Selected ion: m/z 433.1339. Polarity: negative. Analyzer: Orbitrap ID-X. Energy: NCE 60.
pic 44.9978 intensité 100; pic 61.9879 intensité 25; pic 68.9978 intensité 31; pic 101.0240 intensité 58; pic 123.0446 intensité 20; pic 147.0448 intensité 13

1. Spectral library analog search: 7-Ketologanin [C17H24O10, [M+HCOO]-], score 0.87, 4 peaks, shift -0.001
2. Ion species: [M+HCOO]-
3. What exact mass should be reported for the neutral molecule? 388.1369
4. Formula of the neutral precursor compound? C17H24O10
5. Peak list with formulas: 147.0448 C9H7O2-; 123.0446 C7H7O2-; 101.0240 C4H5O3-; 68.9978 C3HO2-; 44.9978 CHO2-
6. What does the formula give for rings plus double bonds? 6
7. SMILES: COC(=O)C1=COC(OC2OC(CO)C(O)C(O)C2O)C2C(CO)=CCC12
8. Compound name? Geniposide
